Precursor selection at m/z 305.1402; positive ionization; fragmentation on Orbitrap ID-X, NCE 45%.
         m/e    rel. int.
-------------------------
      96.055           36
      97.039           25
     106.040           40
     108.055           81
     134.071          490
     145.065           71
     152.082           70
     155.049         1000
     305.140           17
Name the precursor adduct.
[M+H]+
Provide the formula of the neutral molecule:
C18H16N4O
What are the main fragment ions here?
155.049 C11H7O+; 134.071 C7H8N3+; 108.055 C5H6N3+; 106.040 C5H4N3+; 96.055 C4H6N3+
Can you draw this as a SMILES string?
O=C(c1cccc2ccccc12)N1CC(Nc2ncccn2)C1
